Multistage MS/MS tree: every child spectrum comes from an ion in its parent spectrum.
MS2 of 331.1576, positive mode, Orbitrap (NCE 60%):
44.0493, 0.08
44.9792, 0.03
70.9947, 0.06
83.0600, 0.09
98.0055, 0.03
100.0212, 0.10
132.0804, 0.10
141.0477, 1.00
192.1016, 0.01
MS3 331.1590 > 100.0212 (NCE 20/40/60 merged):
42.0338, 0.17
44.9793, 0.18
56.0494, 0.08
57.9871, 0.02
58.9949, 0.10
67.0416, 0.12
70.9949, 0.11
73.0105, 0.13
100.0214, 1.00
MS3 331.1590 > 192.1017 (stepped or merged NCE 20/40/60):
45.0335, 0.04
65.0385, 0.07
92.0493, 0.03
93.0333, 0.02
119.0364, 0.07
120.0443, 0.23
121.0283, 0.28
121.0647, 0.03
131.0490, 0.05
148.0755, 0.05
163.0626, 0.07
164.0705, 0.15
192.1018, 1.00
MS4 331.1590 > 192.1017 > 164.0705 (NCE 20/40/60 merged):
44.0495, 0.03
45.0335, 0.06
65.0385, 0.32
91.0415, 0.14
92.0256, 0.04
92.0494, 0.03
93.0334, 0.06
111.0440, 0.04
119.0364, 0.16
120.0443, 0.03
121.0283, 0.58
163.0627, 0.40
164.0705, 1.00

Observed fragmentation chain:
C17H23N4OS+ -(C13H17N3O)-> C4H6NS+
Adduct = [M+H]+
Formula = C17H22N4OS
Smiles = c1cccc2c1CN(Cc1cnc(N(C)C)s1)C(C(=O)NC)C2
